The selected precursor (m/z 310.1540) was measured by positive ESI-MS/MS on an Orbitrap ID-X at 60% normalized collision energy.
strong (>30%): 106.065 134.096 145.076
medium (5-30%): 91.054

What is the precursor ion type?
[M+H]+
Neutral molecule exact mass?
309.1477
Which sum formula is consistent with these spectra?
C18H19N3O2
Assign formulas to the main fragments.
145.076 C9H9N2+, 134.096 C9H12N+, 106.065 C7H8N+, 91.054 C7H7+
SMILES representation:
CCN(C(=O)Cn1c(CO)nc2ccccc21)c1ccccc1
